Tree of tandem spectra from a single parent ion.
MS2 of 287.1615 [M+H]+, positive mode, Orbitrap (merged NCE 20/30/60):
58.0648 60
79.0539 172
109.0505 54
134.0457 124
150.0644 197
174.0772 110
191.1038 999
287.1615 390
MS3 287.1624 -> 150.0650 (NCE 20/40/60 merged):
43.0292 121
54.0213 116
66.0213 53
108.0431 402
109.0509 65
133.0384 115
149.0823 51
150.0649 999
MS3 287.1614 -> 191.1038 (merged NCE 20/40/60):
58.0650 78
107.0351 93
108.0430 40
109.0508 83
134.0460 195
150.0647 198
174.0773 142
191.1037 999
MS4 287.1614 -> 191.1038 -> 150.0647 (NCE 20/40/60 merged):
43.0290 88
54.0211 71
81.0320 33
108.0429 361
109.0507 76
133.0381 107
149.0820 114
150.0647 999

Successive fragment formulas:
C14H19N6O+ -(C9H13O)-> C5H6N6+
C14H19N6O+ -(C6H8O)-> C8H11N6+ -(C3H5)-> C5H6N6+
formula	C14H18N6O
name	abacavir
smiles	n1c(N)nc(NC2CC2)c2ncn(C3C=CC(CO)C3)c12
